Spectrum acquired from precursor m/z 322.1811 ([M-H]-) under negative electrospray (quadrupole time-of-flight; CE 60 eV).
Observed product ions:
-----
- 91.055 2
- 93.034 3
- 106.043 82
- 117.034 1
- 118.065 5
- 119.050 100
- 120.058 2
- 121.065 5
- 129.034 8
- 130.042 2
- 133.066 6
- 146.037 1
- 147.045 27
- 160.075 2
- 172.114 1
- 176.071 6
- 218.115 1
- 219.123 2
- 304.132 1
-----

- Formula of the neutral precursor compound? C21H25NO2
- Assigned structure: CC1(C)CN(C(=O)CCc2cccc(O)c2)CC1c1ccccc1
